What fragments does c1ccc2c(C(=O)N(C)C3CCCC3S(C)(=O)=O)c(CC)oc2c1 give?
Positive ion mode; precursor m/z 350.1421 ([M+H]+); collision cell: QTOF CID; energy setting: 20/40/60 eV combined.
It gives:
173.060 100
158.037 5
145.065 3
130.042 6
117.070 7
115.055 7
102.047 3
91.055 2
Ion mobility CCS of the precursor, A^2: 176.5
